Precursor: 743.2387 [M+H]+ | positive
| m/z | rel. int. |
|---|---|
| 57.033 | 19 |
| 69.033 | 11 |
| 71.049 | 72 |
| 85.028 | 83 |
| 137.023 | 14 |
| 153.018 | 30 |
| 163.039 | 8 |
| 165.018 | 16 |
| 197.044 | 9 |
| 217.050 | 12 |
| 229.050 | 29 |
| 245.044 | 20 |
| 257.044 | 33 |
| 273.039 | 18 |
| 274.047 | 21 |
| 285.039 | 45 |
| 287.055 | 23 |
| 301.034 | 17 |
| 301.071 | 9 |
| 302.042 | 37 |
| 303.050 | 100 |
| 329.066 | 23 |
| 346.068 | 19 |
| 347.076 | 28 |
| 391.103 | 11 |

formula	C33H42O19
fragments	347.076 C17H15O8+, 303.050 C15H11O7+, 302.042 C15H10O7+, 274.047 C14H10O6+, 245.044 C13H9O5+, 153.018 C7H5O4+, 85.028 C4H5O2+, 71.049 C4H7O+
smiles	CC1OC(OCC2OC(Oc3c(-c4ccc(OCCO)c(OCCO)c4)oc4cc(OCCO)cc(O)c4c3=O)C(O)C(O)C2O)C(O)C(O)C1O
name	Troxerutin
instrument	Orbitrap ID-X
collision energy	NCE 60%
